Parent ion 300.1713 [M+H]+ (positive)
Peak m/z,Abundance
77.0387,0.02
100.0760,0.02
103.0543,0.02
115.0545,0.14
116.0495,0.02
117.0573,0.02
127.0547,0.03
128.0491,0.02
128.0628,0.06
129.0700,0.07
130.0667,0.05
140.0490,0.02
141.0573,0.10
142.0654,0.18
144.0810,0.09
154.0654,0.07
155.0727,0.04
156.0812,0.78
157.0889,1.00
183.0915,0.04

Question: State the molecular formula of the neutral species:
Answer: C17H21N3O2
Question: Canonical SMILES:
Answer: Cc1ccc2cc(CN3CCOC(C)C3C(N)=O)ccc2n1
Question: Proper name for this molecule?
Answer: (2R,3S)-2-methyl-4-[(2-methylquinolin-6-yl)methyl]morpholine-3-carboxamide
Question: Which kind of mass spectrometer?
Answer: Bruker timsTOF Pro 2
Question: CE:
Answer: 60 eV
Question: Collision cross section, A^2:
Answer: 173.7
